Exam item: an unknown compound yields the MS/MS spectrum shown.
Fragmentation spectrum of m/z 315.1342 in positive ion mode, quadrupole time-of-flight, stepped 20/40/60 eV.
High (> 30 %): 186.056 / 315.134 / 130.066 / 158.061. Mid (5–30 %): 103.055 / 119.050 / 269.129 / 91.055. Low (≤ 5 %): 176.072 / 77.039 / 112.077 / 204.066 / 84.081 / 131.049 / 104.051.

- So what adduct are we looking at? [M+H]+
- What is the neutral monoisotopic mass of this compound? 314.1267
- Which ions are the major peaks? 186.056 C11H8NO2+, 158.061 C10H8NO+, 130.066 C9H8N+
- Peak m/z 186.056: C11H8NO2+
- Anyone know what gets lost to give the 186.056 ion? C6H11NO2
- Formula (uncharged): C17H18N2O4
- Tentative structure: Cc1ccc(-c2ocnc2C(=O)N2CCC(C)(C(=O)O)C2)cc1
